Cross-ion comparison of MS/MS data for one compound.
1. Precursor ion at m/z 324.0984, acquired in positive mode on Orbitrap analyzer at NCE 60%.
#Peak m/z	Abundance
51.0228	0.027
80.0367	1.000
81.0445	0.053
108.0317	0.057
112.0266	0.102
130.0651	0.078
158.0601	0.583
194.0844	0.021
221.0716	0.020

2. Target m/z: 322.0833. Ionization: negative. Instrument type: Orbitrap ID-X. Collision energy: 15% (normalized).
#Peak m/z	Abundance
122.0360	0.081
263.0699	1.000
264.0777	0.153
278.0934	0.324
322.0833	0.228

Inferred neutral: 323.0911 from 324.0984 as [M+H]+; 323.0906 from 322.0833 as [M-H]-
Molecular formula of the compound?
C17H13N3O4
Assigned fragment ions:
from the [M+H]+ precursor, 158.0601 C10H8NO+; 130.0651 C9H8N+; 108.0317 C5H4N2O+; 81.0445 C4H5N2+; 80.0367 C4H4N2+
Enter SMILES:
O=C(O)COc1ccc(NC(=O)c2ccnnc2)c2ccccc12
